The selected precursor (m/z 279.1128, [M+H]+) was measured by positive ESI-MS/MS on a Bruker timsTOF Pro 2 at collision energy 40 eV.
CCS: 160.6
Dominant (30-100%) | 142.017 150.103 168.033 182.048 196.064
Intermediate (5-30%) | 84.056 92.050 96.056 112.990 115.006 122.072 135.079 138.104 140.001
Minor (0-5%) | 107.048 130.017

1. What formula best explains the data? C12H15ClN6
2. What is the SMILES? Cc1nc(C2CCCCN2c2ncc(Cl)cn2)n[nH]1
